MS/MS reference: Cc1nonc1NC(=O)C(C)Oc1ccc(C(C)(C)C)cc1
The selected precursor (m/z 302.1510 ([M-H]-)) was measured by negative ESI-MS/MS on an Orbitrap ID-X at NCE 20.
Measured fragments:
strong (>30%): 111.0193 302.1501
medium (5-30%): 149.0964 261.1236
weak (<5%): 245.1286 99.0194 230.1289 41.9981
